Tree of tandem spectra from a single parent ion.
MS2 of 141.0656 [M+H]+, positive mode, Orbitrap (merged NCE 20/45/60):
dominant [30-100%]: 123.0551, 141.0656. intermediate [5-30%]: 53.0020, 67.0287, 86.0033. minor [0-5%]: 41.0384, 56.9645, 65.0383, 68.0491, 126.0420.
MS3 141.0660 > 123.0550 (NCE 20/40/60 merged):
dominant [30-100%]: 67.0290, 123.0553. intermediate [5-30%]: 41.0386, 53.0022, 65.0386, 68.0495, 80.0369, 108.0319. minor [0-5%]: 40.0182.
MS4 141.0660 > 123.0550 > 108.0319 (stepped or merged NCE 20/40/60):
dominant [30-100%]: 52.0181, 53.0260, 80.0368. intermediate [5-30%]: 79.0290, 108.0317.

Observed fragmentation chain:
C6H9N2O2+ -(H2O)-> C6H7N2O+ -(CH3)-> C5H4N2O+
FORMULA	C6H8N2O2
SMILES	C(=O)(O)c1cc(CC)[nH]n1
